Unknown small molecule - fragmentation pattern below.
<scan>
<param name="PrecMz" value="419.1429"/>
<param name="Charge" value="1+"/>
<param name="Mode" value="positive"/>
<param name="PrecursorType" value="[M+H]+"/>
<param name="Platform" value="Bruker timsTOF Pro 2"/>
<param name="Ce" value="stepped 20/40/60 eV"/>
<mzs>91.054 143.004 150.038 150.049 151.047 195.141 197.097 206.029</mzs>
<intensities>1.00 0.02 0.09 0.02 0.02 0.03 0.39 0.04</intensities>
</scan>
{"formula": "C24H22N2O3S", "smiles": "O=C(CN1C(=O)CSc2ccccc21)NCc1ccc(OCc2ccccc2)cc1"}
